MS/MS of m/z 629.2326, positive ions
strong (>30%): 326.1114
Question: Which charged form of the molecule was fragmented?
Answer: [2M+Na]+
Question: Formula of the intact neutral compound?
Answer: C15H17N3O4
Question: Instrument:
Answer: Bruker timsTOF Pro 2
Question: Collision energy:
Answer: 20/40/60 eV combined
Question: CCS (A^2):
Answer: 242.4
